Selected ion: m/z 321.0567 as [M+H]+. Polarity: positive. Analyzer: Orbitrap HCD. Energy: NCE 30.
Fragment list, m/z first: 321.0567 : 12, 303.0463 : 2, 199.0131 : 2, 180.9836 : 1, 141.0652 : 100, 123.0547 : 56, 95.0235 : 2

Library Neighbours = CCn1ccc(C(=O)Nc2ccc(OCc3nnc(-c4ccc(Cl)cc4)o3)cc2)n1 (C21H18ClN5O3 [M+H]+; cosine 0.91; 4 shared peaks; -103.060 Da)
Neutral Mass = 320.0499
Candidate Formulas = C10H3F3N10 (0.0 ppm), C12H15ClFN2O3P (+0.4 ppm), C14H13ClN4OS (-1.4 ppm), C13H17ClO5S (+2.8 ppm), C17H6F2N4O (-4.8 ppm); 48 CHNOPSFCl formulas within 5 ppm
Formula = C14H13ClN4OS
Fragments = 123.0547 C6H7N2O+
Groups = amide; benzene ring; pyrazole; thiazole; aryl chloride
Smiles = CCn1ccc(C(=O)Nc2nc3c(C)cc(Cl)cc3s2)n1
